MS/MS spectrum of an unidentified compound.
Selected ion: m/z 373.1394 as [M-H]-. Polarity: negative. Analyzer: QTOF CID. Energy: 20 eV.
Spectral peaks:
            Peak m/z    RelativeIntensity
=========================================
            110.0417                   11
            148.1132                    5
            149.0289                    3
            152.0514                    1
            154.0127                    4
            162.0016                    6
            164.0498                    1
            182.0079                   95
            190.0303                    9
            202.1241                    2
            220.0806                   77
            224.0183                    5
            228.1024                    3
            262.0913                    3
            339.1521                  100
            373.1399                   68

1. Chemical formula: C20H23FN2O2S
2. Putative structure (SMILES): CC(C)(C)c1ccc(NC(=O)CSCC(=O)Nc2ccc(F)cc2)cc1
